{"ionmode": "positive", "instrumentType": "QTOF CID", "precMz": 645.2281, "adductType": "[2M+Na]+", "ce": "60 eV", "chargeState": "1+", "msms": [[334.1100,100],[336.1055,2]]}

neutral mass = 311.1191
formula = C15H21NO4S
